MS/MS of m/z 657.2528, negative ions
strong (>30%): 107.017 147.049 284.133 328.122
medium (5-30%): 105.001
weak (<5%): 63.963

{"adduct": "[2M-H]-", "formula": "C15H23NO5S", "smiles": "CC(C)(C(=O)N1CCC2(C(=O)O)CCCC12)S(=O)(=O)C1CC1", "instrument": "Bruker timsTOF Pro 2", "collision_energy": "60 eV", "ccs": "243.9"}
